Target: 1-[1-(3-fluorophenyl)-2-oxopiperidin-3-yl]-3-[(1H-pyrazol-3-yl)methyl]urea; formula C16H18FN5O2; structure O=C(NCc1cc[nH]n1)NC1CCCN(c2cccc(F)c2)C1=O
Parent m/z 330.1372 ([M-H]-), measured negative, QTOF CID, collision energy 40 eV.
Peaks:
84.0459(88), 98.0124(33), 110.0414(305), 139.0511(30), 177.0826(76), 179.0992(21), 250.0994(1000)
